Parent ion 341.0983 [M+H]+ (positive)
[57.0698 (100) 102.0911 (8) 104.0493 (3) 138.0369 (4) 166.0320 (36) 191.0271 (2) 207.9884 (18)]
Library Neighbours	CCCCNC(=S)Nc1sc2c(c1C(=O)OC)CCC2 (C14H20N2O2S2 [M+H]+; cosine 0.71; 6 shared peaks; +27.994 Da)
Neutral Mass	340.0915
Formula	C15H20N2O3S2
Smiles	COC(=O)c1c(NC(=S)NC(=O)C(C)(C)C)sc2c1CCC2
Instrument	Orbitrap ID-X
Collision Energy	NCE 60
